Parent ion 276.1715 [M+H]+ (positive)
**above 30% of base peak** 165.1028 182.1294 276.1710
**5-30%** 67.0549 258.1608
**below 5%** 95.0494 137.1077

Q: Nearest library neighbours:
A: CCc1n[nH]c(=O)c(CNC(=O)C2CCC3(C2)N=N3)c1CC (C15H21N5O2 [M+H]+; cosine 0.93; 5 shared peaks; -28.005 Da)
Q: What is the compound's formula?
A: C15H21N3O2
Q: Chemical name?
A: N-[(5,6-diethyl-3-oxo-2,3-dihydropyridazin-4-yl)methyl]cyclopent-3-ene-1-carboxamide
Q: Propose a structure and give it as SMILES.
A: CCc1n[nH]c(=O)c(CNC(=O)C2CC=CC2)c1CC
Q: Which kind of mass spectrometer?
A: Bruker timsTOF Pro 2
Q: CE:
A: 20 eV
Q: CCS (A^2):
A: 165.6
